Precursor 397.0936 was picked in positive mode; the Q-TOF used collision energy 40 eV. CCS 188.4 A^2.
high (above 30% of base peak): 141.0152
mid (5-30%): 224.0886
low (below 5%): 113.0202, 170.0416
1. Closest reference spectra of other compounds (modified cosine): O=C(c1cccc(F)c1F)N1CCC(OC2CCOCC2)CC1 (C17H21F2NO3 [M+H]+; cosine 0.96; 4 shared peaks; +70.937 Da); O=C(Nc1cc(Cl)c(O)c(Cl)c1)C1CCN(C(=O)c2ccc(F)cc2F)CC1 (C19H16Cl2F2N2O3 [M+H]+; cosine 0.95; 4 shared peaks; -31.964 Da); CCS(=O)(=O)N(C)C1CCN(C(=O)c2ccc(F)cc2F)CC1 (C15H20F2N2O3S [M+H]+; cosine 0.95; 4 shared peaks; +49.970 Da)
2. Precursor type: [M+H]+
3. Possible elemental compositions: C19H16ClF3N2O2 (+2.7 ppm), C14H16N6O6S (+2.8 ppm), C13H18ClFN4O7 (+3.8 ppm), C13H19Cl2FN6O3 (-4.2 ppm); 211 CHNOPSFCl formulas within 10 ppm
4. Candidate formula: C19H16ClF3N2O2
5. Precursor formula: C19H17ClF3N2O2+
6. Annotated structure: O=C(Nc1ccc(F)cc1Cl)C1CCN(C(=O)c2ccc(F)cc2F)CC1
7. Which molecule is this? N-(2-chloro-4-fluorophenyl)-1-(2,4-difluorobenzoyl)piperidine-4-carboxamide
